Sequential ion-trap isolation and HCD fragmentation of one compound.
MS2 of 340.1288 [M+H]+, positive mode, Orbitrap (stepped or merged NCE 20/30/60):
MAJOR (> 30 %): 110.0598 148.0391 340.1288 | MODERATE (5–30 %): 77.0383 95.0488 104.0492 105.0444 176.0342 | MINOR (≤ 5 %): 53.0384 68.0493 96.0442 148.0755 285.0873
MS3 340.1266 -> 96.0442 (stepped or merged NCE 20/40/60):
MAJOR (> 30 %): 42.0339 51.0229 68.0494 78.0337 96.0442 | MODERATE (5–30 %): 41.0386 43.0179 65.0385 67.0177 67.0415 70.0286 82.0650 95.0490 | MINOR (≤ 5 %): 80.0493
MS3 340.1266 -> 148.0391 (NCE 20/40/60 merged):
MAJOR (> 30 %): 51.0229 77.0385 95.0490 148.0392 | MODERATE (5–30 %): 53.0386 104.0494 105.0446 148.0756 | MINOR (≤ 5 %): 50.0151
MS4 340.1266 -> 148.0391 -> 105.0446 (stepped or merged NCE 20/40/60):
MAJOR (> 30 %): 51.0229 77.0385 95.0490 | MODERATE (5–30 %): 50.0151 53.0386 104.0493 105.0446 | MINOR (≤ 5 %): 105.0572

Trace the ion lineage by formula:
C18H18N3O4+ -(C13H12N2O3)-> C5H6NO+
C18H18N3O4+ -(C10H12N2O2)-> C8H6NO2+
1. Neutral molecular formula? C18H17N3O4
2. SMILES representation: Cc1cc(OC2CN(C(=O)Cn3c(=O)oc4ccccc43)C2)ccn1
